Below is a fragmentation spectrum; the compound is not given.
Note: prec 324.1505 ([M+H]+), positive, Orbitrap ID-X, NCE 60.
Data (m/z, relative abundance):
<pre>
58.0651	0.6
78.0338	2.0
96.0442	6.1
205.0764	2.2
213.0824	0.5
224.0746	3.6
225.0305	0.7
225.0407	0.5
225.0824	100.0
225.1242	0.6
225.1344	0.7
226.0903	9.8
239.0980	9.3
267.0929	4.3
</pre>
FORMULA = C19H18FN3O
GROUPS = amide, benzene ring, pyridine, imidazole, aryl fluoride
SMILES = C1CC1NC(=O)CCc1c(-c2ccc(F)cc2)nc2ccccn12
